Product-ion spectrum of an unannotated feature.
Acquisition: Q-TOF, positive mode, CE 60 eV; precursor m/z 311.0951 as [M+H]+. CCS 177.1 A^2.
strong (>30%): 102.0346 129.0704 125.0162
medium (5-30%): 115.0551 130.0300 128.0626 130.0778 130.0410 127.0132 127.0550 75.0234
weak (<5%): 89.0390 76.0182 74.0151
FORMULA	C18H15ClN2O
SMILES	N#Cc1ccc(C(=O)N2CCCC2c2ccc(Cl)cc2)cc1
